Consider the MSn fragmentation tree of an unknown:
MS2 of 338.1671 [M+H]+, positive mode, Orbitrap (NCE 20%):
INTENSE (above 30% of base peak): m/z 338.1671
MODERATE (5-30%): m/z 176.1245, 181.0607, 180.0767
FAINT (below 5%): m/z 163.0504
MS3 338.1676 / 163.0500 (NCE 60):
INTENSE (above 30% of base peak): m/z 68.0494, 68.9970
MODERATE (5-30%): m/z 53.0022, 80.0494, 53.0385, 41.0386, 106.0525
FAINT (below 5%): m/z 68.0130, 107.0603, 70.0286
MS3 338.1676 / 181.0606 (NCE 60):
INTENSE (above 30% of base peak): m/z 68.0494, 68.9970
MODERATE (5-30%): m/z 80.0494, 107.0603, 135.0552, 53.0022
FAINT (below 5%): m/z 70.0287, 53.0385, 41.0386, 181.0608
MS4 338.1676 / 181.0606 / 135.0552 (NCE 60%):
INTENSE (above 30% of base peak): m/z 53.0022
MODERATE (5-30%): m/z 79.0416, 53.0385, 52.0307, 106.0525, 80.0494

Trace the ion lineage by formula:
C17H22F2N3O2+, minus C9H15F2N gives C8H7N2O2+
formula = C17H21F2N3O2
smiles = O=C(c1cnc(C2CC2)[nH]c1=O)N1C2CCC1CC(CC(F)F)C2
